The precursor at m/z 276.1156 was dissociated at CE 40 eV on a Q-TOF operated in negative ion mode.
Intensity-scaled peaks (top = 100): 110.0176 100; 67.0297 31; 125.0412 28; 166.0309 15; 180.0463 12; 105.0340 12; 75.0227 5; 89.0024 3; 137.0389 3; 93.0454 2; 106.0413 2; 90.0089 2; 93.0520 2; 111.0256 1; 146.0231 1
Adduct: [M-H]-
Neutral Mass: 277.1227
Formula: C14H16FN3O2
Groups: amide; methoxy; benzene ring; imidazole; aryl fluoride
Smiles: O=C(NCCCn1ccnc1)c1ccc(OC)c(F)c1
